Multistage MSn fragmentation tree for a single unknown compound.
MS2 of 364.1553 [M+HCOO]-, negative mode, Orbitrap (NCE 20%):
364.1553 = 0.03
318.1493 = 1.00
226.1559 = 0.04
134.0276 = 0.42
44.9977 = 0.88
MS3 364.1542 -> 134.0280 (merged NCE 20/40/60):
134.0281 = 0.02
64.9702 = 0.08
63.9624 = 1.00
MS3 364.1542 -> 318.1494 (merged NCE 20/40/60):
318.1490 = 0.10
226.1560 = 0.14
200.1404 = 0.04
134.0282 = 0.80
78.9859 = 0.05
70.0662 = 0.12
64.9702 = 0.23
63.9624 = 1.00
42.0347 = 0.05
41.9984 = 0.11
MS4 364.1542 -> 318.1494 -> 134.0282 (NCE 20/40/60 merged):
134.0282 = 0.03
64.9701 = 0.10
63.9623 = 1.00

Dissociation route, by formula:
C14H26N3O6S- -(C10H18N2O4)-> C4H8NO2S-
C14H26N3O6S- -(CH2O2)-> C13H24N3O4S- -(C9H16N2O2)-> C4H8NO2S-
{"formula": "C13H25N3O4S", "smiles": "C1CS(=O)(=O)CCN1C(=O)NCCN1CCOCC1(C)C"}
